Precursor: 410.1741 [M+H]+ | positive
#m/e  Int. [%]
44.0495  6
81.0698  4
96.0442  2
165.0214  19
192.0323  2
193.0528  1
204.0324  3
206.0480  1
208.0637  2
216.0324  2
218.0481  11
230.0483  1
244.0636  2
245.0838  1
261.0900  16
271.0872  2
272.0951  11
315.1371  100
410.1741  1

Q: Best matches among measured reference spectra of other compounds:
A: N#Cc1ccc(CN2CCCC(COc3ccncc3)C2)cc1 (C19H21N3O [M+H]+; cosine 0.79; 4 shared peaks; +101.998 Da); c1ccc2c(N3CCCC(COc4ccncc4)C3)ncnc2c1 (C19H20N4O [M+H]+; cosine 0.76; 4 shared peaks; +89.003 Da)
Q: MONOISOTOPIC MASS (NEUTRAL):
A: 409.1669
Q: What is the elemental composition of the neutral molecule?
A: C22H24ClN5O
Q: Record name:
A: Balovaptan
Q: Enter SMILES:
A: n1ccccc1OC1CCC(c2nnc3n2-c2ccc(Cl)cc2CN(C)C3)CC1
Q: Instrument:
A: Orbitrap ID-X
Q: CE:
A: stepped or merged NCE 15/20/60
